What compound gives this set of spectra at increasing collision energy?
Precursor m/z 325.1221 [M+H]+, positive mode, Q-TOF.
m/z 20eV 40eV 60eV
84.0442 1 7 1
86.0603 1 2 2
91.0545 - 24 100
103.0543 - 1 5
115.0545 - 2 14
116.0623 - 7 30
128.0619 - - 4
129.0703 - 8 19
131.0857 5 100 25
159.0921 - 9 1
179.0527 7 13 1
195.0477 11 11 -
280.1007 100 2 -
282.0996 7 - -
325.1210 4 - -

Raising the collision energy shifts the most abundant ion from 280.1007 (C14H18NO3S+) to 91.0545 (C7H7+).
1. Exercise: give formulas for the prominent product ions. 280.1007 C14H18NO3S+; 195.0477 C10H11O2S+; 179.0527 C10H11OS+; 131.0857 C10H11+; 129.0703 C10H9+; 116.0623 C9H8+; 115.0545 C9H7+; 91.0545 C7H7+
2. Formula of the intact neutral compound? C15H20N2O4S
3. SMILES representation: NC(=O)C1COCCN1S(=O)(=O)c1ccc2c(c1)CCCC2
4. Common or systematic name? 4-(5,6,7,8-tetrahydronaphthalene-2-sulfonyl)morpholine-3-carboxamide
